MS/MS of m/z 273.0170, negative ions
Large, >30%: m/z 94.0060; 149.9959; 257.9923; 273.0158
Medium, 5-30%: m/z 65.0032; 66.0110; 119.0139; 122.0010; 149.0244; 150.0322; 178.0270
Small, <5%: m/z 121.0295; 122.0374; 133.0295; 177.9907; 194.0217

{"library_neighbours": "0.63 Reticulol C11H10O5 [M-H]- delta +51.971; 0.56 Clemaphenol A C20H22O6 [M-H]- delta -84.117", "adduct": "[M-H]-", "candidate_formulas": "C10H11O7P (+0.1 ppm), C11H11ClO6 (-0.5 ppm), C7H9F3N2O4S (+2.8 ppm), C12H6F4O3 (-3.8 ppm), C7H12FO8P (-4.0 ppm); 29 CHNOPSFCl formulas within 5 ppm", "formula": "C11H11ClO6", "precursor_ion": "C11H10ClO6-", "smiles": "COc1c(O)c(Cl)c2c(c1O)C(=O)OC(C)C2O", "instrument": "Orbitrap ID-X, MSn scans merged into one pseudo-MS2", "collision_energy": "merged NCE 20/30/40/60"}
